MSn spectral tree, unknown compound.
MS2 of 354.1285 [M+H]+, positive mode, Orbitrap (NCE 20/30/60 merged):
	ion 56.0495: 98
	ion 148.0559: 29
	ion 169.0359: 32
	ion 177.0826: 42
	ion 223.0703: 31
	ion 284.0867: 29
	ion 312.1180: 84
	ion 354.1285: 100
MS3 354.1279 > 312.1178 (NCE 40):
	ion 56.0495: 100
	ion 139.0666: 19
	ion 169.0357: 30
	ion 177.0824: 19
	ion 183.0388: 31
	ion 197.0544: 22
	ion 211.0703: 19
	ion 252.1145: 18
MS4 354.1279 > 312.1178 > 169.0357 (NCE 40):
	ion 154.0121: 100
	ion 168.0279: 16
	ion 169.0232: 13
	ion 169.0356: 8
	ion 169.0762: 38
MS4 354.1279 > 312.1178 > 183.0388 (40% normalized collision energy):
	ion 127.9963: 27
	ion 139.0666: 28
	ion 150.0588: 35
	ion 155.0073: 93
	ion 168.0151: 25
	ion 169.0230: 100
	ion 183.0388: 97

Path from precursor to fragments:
C16H21FN3O3S+ -(C2H2O)-> C14H19FN3O2S+ -(C6H11N2O2)-> C8H8FNS+
C16H21FN3O3S+ -(C2H2O)-> C14H19FN3O2S+ -(C6H11NO2)-> C8H8FN2S+
What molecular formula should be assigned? C16H20FN3O3S. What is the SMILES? CC(=O)NCC1CN(c2ccc(N3CCSCC3)c(F)c2)C(=O)O1. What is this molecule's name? Sutezolid.
